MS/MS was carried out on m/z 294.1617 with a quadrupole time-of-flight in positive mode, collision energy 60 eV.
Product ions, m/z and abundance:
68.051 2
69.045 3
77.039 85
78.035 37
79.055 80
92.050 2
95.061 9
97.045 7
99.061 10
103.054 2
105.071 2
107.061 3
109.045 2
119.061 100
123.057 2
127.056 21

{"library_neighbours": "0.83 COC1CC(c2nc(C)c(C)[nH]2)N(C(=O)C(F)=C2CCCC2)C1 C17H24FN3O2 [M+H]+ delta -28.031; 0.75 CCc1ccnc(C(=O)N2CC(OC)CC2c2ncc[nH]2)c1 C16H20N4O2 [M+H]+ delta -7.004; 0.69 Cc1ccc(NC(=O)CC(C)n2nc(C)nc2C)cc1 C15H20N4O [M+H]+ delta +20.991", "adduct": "[M+H]+", "neutral_mass": "293.1540", "formula": "C15H20FN3O2", "fragments": "127.056 C7H8FO+; 119.061 C7H7N2+; 99.061 C6H8F+", "rdbe": "7", "smiles": "[nH]1ccnc1C1CC(OC)CN1C(=O)C(F)=C1CCCC1"}
